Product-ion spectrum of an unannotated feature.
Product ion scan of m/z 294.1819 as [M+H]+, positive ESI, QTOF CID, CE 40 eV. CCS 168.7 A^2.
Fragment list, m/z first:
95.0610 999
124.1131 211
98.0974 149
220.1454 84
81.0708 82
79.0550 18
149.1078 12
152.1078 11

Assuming [M+H]+, what neutral mass results? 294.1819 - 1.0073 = 293.1746 Da.
Q: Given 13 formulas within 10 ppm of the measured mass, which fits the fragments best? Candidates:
C8H23N9OS 0.0 ppm, 99%
C12H24FN3O4 -1.6 ppm, 99%
C15H23N3O3 +2.3 ppm, 100%
C13H20FN7 -6.1 ppm, 99%
C8H20FN9O2 +7.6 ppm, 100%
Coverage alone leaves C15H23N3O3 and C8H20FN9O2 tied. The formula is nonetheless C15H23N3O3 (+2.3 ppm, RDBE 6).
Top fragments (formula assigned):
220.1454 C12H18N3O+, loss of C3H6O2 (methyl acetate or propionic acid)
124.1131 C8H14N+, loss of C7H10N2O3
98.0974 C6H12N+, loss of C9H12N2O3
95.0610 C5H7N2+, loss of C10H17NO3
81.0708 C6H9+, loss of C9H15N3O3
Answer: C15H23N3O3, C1CCC(NC(=O)C(C)n2cccn2)(C(=O)OCC)CC1
